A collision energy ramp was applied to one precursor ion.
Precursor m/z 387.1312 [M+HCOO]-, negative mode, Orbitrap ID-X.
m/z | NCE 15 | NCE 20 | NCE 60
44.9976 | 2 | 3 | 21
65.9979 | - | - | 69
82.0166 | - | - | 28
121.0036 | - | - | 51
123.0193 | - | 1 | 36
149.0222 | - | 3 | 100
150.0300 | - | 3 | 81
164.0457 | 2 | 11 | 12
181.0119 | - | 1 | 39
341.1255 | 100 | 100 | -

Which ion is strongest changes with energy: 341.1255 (C17H17N4O4-) at the low end, 149.0222 (C6H3N3O2-) at the high end.
{"fragments": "341.1255 C17H17N4O4-; 164.0457 C7H6N3O2-; 150.0300 C6H4N3O2-; 149.0222 C6H3N3O2-; 121.0036 C5HN2O2-", "formula": "C17H18N4O4", "name": "N-[(4-ETHOXYPHENYL)METHYL]-2-{3-METHYL-4-OXO-4H,5H-[1,2]OXAZOLO[5,4-D]PYRIMIDIN-5-YL}ACETAMIDE", "smiles": "CCOc1ccc(CNC(=O)Cn2cnc3onc(C)c3c2=O)cc1"}
